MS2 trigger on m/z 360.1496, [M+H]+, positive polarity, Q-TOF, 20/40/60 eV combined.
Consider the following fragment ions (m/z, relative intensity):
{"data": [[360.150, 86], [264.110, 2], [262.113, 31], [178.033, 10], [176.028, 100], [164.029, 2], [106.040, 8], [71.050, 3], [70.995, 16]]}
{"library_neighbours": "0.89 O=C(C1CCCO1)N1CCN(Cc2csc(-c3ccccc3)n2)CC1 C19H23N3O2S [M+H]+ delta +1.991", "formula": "C17H21N5O2S", "precursor_ion": "C17H22N5O2S+", "fragments": "262.113 C12H16N5S+; 176.028 C8H6N3S+; 71.050 C4H7O+", "rdbe": "10", "groups": "amide, tertiary amine, piperazine, thiazole, pyrimidine", "smiles": "O=C(C1CCCO1)N1CCN(Cc2csc(-c3ncccn3)n2)CC1"}
